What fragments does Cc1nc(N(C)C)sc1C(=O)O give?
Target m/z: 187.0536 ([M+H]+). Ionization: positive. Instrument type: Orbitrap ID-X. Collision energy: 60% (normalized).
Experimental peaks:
**++ [5-30%]** 128.0399; 73.0103; 88.0211; 71.0600; 99.0134; 44.9792; 113.0290; 87.0133; 143.0634; 127.0320; 62.9896; 85.0280; 70.9946; 172.0298; 42.0337
**+++ [30-100%]** 100.0211; 144.0111; 84.9977; 126.0242
